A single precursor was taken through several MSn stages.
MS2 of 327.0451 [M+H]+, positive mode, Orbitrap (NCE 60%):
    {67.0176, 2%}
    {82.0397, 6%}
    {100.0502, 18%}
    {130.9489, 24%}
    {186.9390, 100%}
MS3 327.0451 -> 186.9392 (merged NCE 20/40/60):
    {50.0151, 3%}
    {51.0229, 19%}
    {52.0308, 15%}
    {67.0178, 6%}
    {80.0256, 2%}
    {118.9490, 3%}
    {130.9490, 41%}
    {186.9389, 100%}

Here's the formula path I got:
C12H16BrN4O2+ -(C6H12N4)-> C6H4BrO2+
Formula: C12H15BrN4O2
Smiles: Cc1cc(Br)oc1C(=O)NCc1nncn1C(C)C
